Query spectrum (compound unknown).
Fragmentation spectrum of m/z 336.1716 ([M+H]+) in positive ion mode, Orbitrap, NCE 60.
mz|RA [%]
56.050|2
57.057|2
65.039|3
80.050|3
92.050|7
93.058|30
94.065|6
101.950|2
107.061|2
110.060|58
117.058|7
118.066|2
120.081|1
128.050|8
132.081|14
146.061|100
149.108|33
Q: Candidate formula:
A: C20H21N3O2
Q: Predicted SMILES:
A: O=C1CC(CC(=O)N(Cc2ccccn2)C2CC2)c2ccccc2N1
